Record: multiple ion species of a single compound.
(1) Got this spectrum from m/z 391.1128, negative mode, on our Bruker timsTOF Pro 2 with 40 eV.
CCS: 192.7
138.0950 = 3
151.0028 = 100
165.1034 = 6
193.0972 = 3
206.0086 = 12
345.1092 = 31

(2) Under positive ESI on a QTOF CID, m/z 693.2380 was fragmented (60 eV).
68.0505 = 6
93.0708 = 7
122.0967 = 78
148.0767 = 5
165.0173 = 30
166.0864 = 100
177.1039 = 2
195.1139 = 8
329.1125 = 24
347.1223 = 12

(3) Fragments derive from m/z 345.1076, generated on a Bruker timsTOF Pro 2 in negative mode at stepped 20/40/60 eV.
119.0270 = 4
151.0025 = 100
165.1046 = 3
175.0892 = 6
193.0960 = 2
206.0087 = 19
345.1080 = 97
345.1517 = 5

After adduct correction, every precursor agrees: 346.1146 from 391.1128 as [M+HCOO]-, 346.1154 from 693.2380 as [2M+H]+, 346.1149 from 345.1076 as [M-H]-.
{"formula": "C18H19FN2O2S", "fragments": "from the [M-H]- precursor, 206.0087 C10H5FNOS-, 151.0025 C8H4FS-", "smiles": "c1cc(F)cc2cc(CNC(=O)N3CC4CC5CC4C3C5O)sc12"}
